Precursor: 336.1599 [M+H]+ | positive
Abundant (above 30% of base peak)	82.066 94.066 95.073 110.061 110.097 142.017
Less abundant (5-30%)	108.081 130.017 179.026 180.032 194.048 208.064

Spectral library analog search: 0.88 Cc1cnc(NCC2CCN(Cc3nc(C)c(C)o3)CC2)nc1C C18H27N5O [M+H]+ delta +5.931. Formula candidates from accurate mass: C13H23ClFN5O2 (+0.6 ppm), C10H24ClF2N5O3 (-2.8 ppm), C16H22ClN5O (+4.0 ppm), C16H27F2NS2 (-8.0 ppm); 43 CHNOPSFCl formulas within 10 ppm. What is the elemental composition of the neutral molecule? C16H22ClN5O. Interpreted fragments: 142.017 C5H5ClN3+, 110.097 C7H12N+, 94.066 C6H8N+. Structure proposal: Cc1nc(CN2CCC(CNc3ncc(Cl)cn3)CC2)oc1C. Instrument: Bruker timsTOF Pro 2. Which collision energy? 60 eV.
